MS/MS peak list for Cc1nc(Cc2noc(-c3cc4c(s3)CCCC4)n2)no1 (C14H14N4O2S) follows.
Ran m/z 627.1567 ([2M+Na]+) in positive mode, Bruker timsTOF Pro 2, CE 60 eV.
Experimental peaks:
high: 325.0732 [C14H14N4NaO2S+]. low: 221.0802.
Ion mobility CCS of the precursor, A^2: 233.3
